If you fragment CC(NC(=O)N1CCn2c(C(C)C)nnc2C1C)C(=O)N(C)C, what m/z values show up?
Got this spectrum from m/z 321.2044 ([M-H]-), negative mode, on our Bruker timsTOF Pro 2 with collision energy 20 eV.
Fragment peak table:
strong (>30%): 179.1302
medium (5-30%): 184.1086 136.0869
weak (<5%): 141.0633 136.1056
CCS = 191.2
